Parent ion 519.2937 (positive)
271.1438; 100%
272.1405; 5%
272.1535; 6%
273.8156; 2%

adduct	[2M+Na]+
neutral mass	248.1525
formula	C14H20N2O2
rdbe	6
instrument	Bruker timsTOF Pro 2
collision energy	40 eV
ccs	235.1
